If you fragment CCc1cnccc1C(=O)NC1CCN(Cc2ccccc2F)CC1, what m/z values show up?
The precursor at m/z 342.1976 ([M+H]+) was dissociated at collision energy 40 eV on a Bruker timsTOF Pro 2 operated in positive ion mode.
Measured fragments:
s [30-100%]: 109.0451 [C7H6F+]. m [5-30%]: 134.0606 [C8H8NO+] 192.1190 [C12H15FN+]. w [0-5%]: 82.0654 [C5H8N+] 83.0292 106.0652 [C7H8N+].
